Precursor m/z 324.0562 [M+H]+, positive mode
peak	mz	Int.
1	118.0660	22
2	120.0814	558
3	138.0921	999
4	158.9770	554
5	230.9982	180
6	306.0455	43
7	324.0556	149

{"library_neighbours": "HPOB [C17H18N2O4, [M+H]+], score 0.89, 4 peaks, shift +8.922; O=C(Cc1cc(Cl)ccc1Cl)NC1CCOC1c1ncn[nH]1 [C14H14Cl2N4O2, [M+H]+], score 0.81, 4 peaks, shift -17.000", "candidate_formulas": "C11H12ClF2N3O4 (+1.5 ppm), C16H15Cl2NO2 (+2.9 ppm), C9H11F2N5O4S (-3.3 ppm), C12H7F2N5O4 (+7.2 ppm), C10H15ClF4NO2P (+7.5 ppm); 85 CHNOPSFCl formulas within 10 ppm", "formula": "C16H15Cl2NO2", "fragments": "306.0455 C16H14Cl2NO+; 230.9982 C10H9Cl2O2+; 158.9770 C7H5Cl2+; 138.0921 C8H12NO+; 120.0814 C8H10N+", "groups": "amide, alcohol, benzene ring, aryl chloride", "smiles": "Clc1cccc(Cl)c1CC(=O)N(CCO)c1ccccc1", "instrument": "Bruker timsTOF Pro 2", "collision_energy": "20 eV"}
